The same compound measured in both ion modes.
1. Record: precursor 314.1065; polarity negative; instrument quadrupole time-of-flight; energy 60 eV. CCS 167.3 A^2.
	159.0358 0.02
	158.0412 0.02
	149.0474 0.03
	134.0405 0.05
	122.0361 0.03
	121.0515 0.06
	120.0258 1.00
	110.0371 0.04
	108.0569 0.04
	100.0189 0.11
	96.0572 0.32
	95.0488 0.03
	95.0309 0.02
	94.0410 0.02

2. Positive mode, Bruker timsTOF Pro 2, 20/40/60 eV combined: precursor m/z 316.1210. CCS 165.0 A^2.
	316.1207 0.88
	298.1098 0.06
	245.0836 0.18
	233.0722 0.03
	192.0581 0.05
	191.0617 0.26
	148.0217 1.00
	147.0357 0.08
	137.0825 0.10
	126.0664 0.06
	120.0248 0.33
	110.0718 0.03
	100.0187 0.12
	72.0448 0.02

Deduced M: 315.1138 from 314.1065 as [M-H]-; 315.1137 from 316.1210 as [M+H]+.
Question: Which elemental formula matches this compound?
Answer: C15H14FN5O2
Question: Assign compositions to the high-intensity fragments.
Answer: from the [M+H]+ precursor, 245.0836 C12H10FN4O+, 191.0617 C10H8FN2O+, 137.0825 C6H9N4+, 120.0248 C7H3FN+, 100.0187 C7H2N+
Question: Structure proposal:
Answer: Cc1n[nH]c(C2CN(C(=O)c3cccc(F)c3C#N)CCO2)n1
